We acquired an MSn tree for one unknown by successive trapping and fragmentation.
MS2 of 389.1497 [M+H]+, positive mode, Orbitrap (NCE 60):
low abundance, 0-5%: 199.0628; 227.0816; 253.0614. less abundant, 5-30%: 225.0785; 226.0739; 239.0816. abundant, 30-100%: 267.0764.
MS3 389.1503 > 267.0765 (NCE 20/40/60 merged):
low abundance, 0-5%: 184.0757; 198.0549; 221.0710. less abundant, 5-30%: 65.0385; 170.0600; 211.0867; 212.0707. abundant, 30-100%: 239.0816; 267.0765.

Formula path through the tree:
C23H21N2O4+ -(C8H10O)-> C15H11N2O3+
{"formula": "C23H20N2O4", "smiles": "CCc1ccc(OCC(=O)Nc2ccc(-c3nc4ccccc4o3)c(O)c2)cc1"}
